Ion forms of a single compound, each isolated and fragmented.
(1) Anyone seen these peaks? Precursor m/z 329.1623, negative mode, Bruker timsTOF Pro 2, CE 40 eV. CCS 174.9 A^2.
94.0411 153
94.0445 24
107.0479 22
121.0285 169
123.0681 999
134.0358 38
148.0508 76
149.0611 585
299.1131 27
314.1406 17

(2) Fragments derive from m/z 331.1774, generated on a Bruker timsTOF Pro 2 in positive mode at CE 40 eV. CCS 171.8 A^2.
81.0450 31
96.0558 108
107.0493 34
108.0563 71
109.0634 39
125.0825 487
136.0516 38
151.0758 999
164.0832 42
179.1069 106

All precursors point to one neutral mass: 330.1696 from 329.1623 as [M-H]-, 330.1701 from 331.1774 as [M+H]+.
- Assigned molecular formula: C17H22N4O3
- Main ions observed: from the [M+H]+ precursor, 179.1069 C11H15O2+; 151.0758 C9H11O2+; 125.0825 C5H9N4+; 108.0563 C5H6N3+; 96.0558 C4H6N3+
- Proposed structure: COc1ccc(CC(C)C(=O)NCc2nccc(N)n2)cc1OC
